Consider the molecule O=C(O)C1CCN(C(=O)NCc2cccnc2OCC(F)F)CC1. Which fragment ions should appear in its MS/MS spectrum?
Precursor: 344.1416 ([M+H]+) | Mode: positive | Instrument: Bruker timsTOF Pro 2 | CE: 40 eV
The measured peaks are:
215.0634 19 C9H9F2N2O2+
172.0578 100 C8H8F2NO+
160.0573 11 C7H8F2NO+
156.0663 27
144.0626 7 C7H8F2N+
130.0870 54 C6H12NO2+
128.0716 24 C6H10NO2+
112.0766 98 C6H10NO+
110.0607 24
94.0658 11
92.0502 66
84.0816 61 C5H10N+
CCS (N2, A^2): 174.3
